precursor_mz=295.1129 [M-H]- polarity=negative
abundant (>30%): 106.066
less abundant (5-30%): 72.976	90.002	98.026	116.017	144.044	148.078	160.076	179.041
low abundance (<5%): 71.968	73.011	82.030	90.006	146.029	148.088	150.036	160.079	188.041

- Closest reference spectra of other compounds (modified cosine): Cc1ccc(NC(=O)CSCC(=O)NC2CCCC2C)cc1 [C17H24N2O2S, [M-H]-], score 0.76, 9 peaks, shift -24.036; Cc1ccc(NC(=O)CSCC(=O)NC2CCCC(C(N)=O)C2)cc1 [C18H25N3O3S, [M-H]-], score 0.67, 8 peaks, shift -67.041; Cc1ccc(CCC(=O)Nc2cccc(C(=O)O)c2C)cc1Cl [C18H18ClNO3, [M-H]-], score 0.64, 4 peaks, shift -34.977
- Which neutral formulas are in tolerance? C22H16O (+0.2 ppm), C14H20N2O3S (+2.4 ppm), C11H18F6O2 (-3.1 ppm), C12H22FO5P (+4.3 ppm), C17H16F4 (+4.6 ppm); 33 CHNOPSFCl formulas within 10 ppm
- Determine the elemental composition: C14H20N2O3S
- Structure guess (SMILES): Cc1ccc(NC(=O)CSCC(=O)NCCCO)cc1
- Instrument: Bruker timsTOF Pro 2
- Energy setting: 40 eV
- Collision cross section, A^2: 171.1
